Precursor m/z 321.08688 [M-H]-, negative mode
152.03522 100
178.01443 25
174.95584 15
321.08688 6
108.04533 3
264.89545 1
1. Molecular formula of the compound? C18H14N2O4
2. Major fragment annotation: 178.01443 C8H4NO4-; 152.03522 C7H6NO3-
3. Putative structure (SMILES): N(C(=O)Nc1cc(O)cc(C(=O)O)c1)c1ccc2ccccc2c1
4. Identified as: FzM1.8
5. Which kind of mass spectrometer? Orbitrap ID-X
6. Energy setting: NCE 15
